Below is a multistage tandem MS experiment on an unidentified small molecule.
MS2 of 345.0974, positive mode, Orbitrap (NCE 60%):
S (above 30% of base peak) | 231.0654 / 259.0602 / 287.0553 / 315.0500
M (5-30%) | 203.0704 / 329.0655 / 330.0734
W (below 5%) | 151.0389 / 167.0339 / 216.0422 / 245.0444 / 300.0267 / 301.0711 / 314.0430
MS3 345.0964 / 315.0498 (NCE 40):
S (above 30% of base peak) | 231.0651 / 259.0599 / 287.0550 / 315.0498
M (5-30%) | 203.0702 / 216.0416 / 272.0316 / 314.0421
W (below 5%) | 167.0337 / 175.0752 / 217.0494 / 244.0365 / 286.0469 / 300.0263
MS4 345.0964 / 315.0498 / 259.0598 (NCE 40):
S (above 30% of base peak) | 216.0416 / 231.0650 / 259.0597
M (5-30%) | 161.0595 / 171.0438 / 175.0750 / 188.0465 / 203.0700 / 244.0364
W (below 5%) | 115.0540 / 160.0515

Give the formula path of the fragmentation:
C18H17O7+, minus C2H6 gives C16H11O7+, minus C2O2 gives C14H11O5+
adduct: [M+H]+
formula: C18H16O7
np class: Shikimates and Phenylpropanoids / Flavonoids
smiles: COc1cc(O)c2c(=O)c(OC)c(-c3ccc(OC)c(O)c3)oc2c1
name: Ayanin
reported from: Melicope semecarpifolia, Kaempferia parviflora, among others
